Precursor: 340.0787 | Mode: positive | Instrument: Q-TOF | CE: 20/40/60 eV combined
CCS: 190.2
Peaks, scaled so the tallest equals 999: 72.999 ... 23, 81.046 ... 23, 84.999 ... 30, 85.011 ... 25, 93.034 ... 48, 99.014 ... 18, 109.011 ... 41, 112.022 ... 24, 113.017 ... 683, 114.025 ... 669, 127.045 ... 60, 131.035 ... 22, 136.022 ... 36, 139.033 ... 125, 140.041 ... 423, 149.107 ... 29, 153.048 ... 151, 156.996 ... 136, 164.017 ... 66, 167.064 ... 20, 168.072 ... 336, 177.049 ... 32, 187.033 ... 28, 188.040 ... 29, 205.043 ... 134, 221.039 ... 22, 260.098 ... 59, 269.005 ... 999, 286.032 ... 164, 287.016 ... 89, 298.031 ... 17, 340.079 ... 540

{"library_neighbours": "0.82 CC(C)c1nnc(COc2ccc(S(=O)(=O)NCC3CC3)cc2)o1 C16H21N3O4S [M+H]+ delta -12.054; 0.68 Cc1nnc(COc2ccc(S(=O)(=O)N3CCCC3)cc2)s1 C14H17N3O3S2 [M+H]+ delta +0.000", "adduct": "[M+H]+", "formula": "C14H17N3O3S2", "smiles": "Cc1nnc(COc2ccc(S(=O)(=O)NCC3CC3)cc2)s1"}
